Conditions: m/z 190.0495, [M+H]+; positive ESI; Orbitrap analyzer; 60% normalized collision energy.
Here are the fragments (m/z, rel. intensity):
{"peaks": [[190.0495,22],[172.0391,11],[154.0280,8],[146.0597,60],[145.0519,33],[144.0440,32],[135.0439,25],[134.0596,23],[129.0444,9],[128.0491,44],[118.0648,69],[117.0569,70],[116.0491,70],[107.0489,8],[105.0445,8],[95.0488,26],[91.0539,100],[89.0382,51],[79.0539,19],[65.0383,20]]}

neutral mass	189.0426
fragments	146.0597 C9H8NO+; 145.0519 C9H7NO+; 144.0440 C9H6NO+; 128.0491 C9H6N+; 118.0648 C8H8N+; 117.0569 C8H7N+; 116.0491 C8H6N+; 89.0382 C7H5+
neutral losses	CO2 (carbon dioxide) to 146.0597, CH2O2 (formic acid (or H2O + CO)) to 144.0440
formula	C10H7NO3
smiles	c1ncc(-c2cccc(C(=O)O)c2)o1
name	3-(1,3-oxazol-5-yl)benzoic Acid
